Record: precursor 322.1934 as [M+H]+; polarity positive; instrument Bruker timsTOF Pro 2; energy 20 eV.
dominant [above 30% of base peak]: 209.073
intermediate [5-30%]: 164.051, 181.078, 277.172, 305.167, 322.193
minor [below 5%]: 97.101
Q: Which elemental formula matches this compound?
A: C17H24FN3O2
Q: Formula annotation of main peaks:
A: 305.167 C17H22FN2O2+, 209.073 C10H10FN2O2+, 181.078 C9H10FN2O+
Q: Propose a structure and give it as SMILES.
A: Cc1c(F)cc(C(N)=O)cc1NCC(=O)NC1CCCCCC1
Q: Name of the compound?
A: 3-{[(cycloheptylcarbamoyl)methyl]amino}-5-fluoro-4-methylbenzamide
